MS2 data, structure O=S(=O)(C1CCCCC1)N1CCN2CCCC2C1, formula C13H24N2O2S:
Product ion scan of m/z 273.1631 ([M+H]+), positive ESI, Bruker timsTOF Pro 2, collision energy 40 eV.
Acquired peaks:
81.0573 (6, C5H7N+), 82.0650 (6, C5H8N+), 83.0856 (36, C6H11+), 84.0808 (43, C5H10N+), 94.0661 (3, C6H8N+), 96.0809 (6, C6H10N+), 97.0757 (5, C5H9N2+), 110.0967 (5, C7H12N+), 123.0921 (25, C7H11N2+), 125.1078 (100, C7H13N2+), 127.1234 (79, C7H15N2+)
CCS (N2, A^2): 161.5
